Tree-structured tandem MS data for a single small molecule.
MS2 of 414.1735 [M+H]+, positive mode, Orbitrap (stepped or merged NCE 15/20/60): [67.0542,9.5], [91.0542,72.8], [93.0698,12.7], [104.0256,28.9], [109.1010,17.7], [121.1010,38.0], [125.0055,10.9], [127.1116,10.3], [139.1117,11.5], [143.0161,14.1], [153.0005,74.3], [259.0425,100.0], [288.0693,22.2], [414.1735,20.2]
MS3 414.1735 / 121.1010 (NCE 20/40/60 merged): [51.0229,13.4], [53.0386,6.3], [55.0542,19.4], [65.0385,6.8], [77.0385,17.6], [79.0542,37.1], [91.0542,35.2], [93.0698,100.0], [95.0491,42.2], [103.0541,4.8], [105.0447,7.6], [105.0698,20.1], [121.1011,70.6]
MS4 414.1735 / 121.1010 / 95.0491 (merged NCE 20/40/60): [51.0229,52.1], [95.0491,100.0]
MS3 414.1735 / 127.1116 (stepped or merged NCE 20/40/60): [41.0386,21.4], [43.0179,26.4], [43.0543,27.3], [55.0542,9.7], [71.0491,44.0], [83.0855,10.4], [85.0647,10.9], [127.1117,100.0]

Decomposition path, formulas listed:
C23H28NO4S+, minus C14H15NO4S gives C9H13+
C23H28NO4S+, minus C15H13NO3S gives C8H15O+
What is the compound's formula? C23H27NO4S. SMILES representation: CC1(CNC(=O)c2cccc(S(=O)(=O)Cc3ccccc3)c2)CCOC1C1CC1.
